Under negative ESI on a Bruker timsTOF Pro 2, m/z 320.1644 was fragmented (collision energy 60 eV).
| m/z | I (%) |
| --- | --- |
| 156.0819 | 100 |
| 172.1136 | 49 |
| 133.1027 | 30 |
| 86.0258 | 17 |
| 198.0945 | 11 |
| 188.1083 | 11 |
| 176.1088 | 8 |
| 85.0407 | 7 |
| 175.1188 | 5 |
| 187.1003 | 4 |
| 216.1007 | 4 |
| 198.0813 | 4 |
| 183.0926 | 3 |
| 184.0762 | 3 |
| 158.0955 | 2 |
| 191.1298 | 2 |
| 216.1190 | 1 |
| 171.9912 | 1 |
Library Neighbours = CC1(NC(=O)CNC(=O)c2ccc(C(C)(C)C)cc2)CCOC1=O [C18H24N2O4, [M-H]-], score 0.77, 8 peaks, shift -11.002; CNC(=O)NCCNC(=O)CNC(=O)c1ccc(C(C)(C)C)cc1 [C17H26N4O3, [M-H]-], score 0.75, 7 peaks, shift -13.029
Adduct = [M-H]-
Candidate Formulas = C14H28NO5P (+3.6 ppm), C19H22F3N (+3.9 ppm), C16H23N3O4 (+8.8 ppm); 26 CHNOPSFCl formulas within 10 ppm
Formula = C16H23N3O4
Fragments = 198.0945 C13H12NO-; 188.1083 C12H14NO-; 176.1088 C11H14NO-; 172.1136 C12H14N-; 156.0819 C11H10N-; 133.1027 C10H13-; 86.0258 C3H4NO2-; 85.0407 C3H5N2O-
Rdbe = 7
Smiles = CC(C)(C)c1ccc(C(=O)NCC(=O)NCC(O)C(N)=O)cc1
